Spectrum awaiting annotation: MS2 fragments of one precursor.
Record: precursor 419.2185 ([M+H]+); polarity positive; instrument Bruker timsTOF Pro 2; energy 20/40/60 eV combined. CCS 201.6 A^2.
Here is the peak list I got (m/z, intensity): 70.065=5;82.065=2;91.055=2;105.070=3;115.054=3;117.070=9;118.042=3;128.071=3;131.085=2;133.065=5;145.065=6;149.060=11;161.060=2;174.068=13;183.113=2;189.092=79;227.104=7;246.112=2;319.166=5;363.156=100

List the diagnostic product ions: 70.065 = pyrrolinium (proline/pyrrolidine immonium). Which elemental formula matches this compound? C22H30N2O6. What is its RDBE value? 9. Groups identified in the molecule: amide, carbamate, benzene ring, pyrrolidine. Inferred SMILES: CC(C)(C)OC(=O)N1CC(OCC(=O)N2CCCC2c2cccc3c2OCCO3)C1.
